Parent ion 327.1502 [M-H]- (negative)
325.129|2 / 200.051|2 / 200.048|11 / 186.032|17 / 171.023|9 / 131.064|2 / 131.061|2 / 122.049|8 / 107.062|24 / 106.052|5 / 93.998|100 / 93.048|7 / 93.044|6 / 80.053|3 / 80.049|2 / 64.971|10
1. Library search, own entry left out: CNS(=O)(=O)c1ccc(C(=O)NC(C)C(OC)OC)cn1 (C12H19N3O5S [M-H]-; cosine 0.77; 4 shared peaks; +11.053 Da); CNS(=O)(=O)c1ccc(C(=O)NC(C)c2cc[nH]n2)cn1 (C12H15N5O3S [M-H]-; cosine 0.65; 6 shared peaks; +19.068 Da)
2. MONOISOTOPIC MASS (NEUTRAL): 328.1569
3. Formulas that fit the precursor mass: C14H24N4O3S (+1.7 ppm), C16H25ClF4 (-1.9 ppm), C12H26F2N4S2 (+2.4 ppm), C13H28O7S (+5.8 ppm); 44 CHNOPSFCl formulas within 10 ppm
4. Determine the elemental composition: C14H24N4O3S
5. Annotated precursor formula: C14H23N4O3S-
6. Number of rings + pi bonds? 5
7. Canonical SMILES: CNS(=O)(=O)c1ccc(NCC(O)CN2CCCCC2)nc1
8. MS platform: Bruker timsTOF Pro 2
9. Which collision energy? 40 eV
10. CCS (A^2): 185.7
